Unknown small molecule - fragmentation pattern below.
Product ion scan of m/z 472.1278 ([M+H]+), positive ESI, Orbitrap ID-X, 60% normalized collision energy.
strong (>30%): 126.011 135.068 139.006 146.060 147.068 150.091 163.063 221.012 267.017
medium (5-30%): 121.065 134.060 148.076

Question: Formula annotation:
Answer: C23H22ClN3O6
Question: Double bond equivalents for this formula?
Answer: 14
Question: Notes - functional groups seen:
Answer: ester, amide, methoxy, benzene ring, aryl chloride
Question: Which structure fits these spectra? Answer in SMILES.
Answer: CCOC(=O)c1nn(-c2ccccc2Cl)c(=O)cc1OCC(=O)Nc1cc(C)ccc1OC
